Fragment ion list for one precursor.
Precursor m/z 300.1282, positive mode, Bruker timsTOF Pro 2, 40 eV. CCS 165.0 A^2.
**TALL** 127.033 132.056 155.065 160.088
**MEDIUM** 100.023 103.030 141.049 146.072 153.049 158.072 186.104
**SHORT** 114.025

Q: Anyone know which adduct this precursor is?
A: [M+H]+
Q: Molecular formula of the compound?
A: C15H17N5S
Q: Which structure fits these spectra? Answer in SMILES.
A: Cc1csc(N2CCCN(c3ccc(C#N)cn3)CC2)n1
